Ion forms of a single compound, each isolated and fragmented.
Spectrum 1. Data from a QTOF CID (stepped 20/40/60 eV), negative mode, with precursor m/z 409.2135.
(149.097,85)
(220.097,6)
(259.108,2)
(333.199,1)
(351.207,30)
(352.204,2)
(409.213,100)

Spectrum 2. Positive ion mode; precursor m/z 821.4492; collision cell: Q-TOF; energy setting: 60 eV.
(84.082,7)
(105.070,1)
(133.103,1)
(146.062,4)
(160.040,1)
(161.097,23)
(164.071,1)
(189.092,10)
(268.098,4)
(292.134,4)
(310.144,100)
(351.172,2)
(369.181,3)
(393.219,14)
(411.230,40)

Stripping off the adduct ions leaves 410.2208 from 409.2135 as [M-H]-; 410.2210 from 821.4492 as [2M+H]+.
1. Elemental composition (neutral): C24H30N2O4
2. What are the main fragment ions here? from the [M-H]- precursor, 351.207 C22H27N2O2-; 149.097 C10H13O-
3. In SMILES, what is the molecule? Cc1ccc(C(C)C)c(OCC(=O)Nc2cccc(C(=O)N3CCCC(O)C3)c2)c1
